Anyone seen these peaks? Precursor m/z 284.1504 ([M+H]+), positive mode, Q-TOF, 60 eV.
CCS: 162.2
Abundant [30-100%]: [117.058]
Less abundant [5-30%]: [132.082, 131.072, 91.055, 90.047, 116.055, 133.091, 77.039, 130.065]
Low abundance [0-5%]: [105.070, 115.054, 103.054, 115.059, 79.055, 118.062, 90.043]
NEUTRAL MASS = 283.1433
PRECURSOR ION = C15H18N5O+
DIAGNOSTIC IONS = 91.055 = benzyl/tropylium; 77.039 = phenyl
FORMULA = C15H17N5O
SMILES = CNC(=O)c1ccc(NCc2ccc3c(c2)CNC3)nn1
